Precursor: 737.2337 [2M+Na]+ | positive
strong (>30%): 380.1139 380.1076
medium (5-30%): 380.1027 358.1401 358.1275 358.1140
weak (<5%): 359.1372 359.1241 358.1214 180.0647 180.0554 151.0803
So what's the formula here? C19H19NO6. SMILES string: COc1ccc(CC(=O)N2CC(C(=O)O)Oc3ccccc32)cc1OC. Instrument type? Bruker timsTOF Pro 2. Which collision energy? 40 eV. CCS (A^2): 249.4.
